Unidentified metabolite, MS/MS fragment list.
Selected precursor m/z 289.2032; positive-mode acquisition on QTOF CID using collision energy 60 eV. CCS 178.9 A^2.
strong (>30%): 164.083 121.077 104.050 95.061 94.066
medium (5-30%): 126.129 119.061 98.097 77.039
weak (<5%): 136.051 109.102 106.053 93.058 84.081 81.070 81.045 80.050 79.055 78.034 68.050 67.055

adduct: [M+H]+
formula: C16H24N4O
smiles: O=C(NC1CCc2[nH]cnc2C1)N1CCC2(CCC2)CC1
name: N-(4,5,6,7-tetrahydro-1H-1,3-benzodiazol-5-yl)-7-azaspiro[3.5]nonane-7-carboxamide
